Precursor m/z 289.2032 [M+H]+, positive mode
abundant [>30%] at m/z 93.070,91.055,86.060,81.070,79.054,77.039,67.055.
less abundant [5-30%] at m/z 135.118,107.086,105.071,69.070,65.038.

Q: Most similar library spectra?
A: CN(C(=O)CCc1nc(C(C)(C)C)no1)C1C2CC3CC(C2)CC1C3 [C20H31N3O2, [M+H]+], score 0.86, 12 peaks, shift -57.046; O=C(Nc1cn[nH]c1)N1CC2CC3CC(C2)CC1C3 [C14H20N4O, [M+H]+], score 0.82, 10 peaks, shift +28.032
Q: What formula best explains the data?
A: C16H24N4O
Q: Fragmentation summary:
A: 93.070 C7H9+, 86.060 C4H8NO+, 77.039 C6H5+
Q: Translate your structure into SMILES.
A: n1(CCCC(=O)NC2CC3CC2C2CCCC32)cncn1
Q: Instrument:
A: Bruker timsTOF Pro 2
Q: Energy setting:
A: 60 eV
Q: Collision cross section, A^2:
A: 175.8
